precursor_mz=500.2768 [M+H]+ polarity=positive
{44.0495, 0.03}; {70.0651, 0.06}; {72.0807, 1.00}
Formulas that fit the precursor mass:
C28H33N7O2 (-0.1 ppm), C24H38FN3O7 (+0.3 ppm), C22H40F3N3O4S (+0.7 ppm), C23H36F3N7S (-2.0 ppm), C16H37N9O9 (-3.8 ppm); 73 CHNOPSFCl formulas within 5 ppm
Give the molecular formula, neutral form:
C28H33N7O2
Determine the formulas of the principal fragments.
72.0807 C4H10N+, 70.0651 C4H8N+
Substructures:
amide, methoxy, tertiary amine, aniline nitrogen, benzene ring, indole, pyrimidine
Compound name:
osimertinib
Assigned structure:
C=CC(=O)Nc1cc(Nc2nccc(-c3cn(C)c4ccccc34)n2)c(OC)cc1N(C)CCN(C)C
MS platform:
Orbitrap ID-X
Which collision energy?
NCE 60%
